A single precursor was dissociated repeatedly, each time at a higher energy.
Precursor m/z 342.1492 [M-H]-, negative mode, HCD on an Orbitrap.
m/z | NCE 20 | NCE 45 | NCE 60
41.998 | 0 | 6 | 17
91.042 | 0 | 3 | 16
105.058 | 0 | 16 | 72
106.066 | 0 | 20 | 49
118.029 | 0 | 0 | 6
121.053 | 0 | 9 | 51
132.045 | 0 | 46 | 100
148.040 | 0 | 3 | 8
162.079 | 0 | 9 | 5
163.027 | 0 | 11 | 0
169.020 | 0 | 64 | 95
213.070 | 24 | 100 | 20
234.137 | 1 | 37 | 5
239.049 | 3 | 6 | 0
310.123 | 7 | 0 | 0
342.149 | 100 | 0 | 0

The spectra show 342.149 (C15H24N3O4S-) as the strongest signal at low energy, with 132.045 (C8H6NO-) taking its place at high energy.
Question: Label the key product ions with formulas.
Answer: 234.137 C13H18N2O2-; 213.070 C9H13N2O2S-; 169.020 C7H7NO2S-; 132.045 C8H6NO-; 106.066 C7H8N-; 105.058 C7H7N-; 41.998 CNO-
Question: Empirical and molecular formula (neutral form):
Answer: C15H25N3O4S
Question: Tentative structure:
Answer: S(=O)(=O)(c1ccc(NC(=O)N(C)CCCOC)cc1C)N(C)C
